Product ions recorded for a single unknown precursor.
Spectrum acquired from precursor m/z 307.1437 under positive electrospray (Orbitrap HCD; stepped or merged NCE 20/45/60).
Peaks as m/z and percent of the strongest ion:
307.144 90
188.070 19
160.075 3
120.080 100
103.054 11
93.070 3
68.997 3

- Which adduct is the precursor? [M+H]+
- Give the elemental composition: C19H18N2O2
- Translate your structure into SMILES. c1ccc(C2COC(CC3=NC(c4ccccc4)CO3)=N2)cc1
